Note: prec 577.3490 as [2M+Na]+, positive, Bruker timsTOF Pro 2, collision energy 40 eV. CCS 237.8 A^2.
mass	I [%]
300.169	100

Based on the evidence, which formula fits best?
C15H23N3O2
Which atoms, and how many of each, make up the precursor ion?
C30H46N6NaO4+
